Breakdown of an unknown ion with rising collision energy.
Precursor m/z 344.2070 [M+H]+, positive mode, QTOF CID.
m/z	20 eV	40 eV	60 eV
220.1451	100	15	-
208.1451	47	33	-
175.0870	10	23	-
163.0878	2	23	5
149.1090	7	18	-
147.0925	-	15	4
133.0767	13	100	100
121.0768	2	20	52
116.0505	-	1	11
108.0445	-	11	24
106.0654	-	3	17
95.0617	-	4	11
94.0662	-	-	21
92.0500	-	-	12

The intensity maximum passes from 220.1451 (C12H18N3O+) at low energy to 133.0767 (C8H9N2+) at high energy.
Based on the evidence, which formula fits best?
C18H25N5O2
Proposed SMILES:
CCN1C(=O)CCC(CNC(=O)c2[nH]ccc2C)C1c1cnn(C)c1
Which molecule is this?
N-{[(2S,3R)-1-ethyl-2-(1-methyl-1H-pyrazol-4-yl)-6-oxopiperidin-3-yl]methyl}-3-methyl-1H-pyrrole-2-carboxamide
